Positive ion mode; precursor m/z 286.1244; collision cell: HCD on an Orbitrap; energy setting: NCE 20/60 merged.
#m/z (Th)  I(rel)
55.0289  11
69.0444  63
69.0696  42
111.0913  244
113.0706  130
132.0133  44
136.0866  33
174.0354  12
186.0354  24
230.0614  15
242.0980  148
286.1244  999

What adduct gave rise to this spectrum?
[M+H-2H2O]+
Which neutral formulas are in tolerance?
C17H20FNO4 (+1.9 ppm), C14H25Cl2N3O (+2.4 ppm), C15H22F3NOS (+2.6 ppm); 16 CHNOPSFCl formulas within 5 ppm
Give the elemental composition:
C17H20FNO4
Formula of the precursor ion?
C17H17FNO2+
Translate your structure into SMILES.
COC(=O)C1CC12CCN(C(=O)COc1ccc(F)cc1)CC2
